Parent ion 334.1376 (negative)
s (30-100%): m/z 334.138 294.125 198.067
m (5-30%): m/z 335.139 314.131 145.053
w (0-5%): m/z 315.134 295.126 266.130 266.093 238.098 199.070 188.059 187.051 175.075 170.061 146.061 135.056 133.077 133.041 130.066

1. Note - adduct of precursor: [M-H]-
2. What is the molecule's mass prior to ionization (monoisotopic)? 335.1445
3. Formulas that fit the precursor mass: C17H19F2N3O2 (+1.0 ppm), C19H23ClFNO (-1.0 ppm), C11H21N5O7 (+2.3 ppm), C14H26ClN3O2S (+4.3 ppm), C13H25ClF3NO3 (-7.8 ppm); 46 CHNOPSFCl formulas within 10 ppm
4. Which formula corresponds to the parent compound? C17H19F2N3O2
5. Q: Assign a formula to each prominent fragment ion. 314.131 C17H17FN3O2-, 294.125 C17H16N3O2-, 266.130 C16H16N3O-, 266.093 C15H12N3O2-, 198.067 C11H8N3O-
6. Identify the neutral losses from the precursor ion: FH (hydrogen fluoride) to 314.131
7. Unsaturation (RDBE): 9
8. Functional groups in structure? amide; benzene ring; piperidine; pyrazole
9. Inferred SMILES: Cc1ccc(-n2[nH]c(C(=O)N3CCCCC3C(F)F)cc2=O)cc1
10. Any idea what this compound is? 5-[2-(difluoromethyl)piperidine-1-carbonyl]-2-(4-methylphenyl)-2,3-dihydro-1H-pyrazol-3-one
11. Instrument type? Bruker timsTOF Pro 2
12. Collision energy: 20/40/60 eV combined
13. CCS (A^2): 180.4
